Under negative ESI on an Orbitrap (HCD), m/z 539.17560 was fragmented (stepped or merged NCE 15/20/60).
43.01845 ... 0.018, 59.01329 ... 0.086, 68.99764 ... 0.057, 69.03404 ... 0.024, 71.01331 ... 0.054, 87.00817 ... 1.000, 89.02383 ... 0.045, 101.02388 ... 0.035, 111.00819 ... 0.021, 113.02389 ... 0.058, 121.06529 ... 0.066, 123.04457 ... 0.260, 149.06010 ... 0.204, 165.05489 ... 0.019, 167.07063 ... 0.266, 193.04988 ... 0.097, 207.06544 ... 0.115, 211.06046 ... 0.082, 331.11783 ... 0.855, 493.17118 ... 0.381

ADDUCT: [M+HCOO]-
NEUTRAL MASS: 494.1788
CANDIDATE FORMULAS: C16H31ClN10O2S2 (+2.5 ppm), C22H23FN10OS (+2.6 ppm), C24H30O11 (-2.9 ppm), C13H26F4N10O4S (-4.3 ppm), C19H33ClFN6O2PS (-4.4 ppm); 182 CHNOPSFCl formulas within 5 ppm
FORMULA: C24H30O11
FRAGMENTS: 493.17118 C24H29O11-, 331.11783 C18H19O6-, 167.07063 C9H11O3-, 123.04457 C7H7O2-, 87.00817 C3H3O3-
DIAGNOSTIC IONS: 113.02389 = hexuronic-acid or hexose ring fragment; 59.01329 = acetate or sugar cross-ring ion
CLASS: Prenol lipids
SMILES: O(CCc1ccc(O)cc1)C(=O)C1=COC(OC2OC(CO)C(O)C(O)C2O)C2C(C)C(=O)CC12
NAME: Syringopicroside
MAIN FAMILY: Oleaceae
